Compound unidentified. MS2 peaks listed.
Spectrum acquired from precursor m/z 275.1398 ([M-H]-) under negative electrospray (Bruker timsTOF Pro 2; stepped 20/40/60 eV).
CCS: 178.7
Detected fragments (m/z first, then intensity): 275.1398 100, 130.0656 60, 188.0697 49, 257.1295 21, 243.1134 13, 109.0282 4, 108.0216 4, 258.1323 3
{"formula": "C15H20N2O3", "smiles": "Cc1cn(CC(=O)NC(C)(CO)CO)c2ccccc12", "name": "N-(1,3-dihydroxy-2-methylpropan-2-yl)-2-(3-methyl-1H-indol-1-yl)acetamide"}
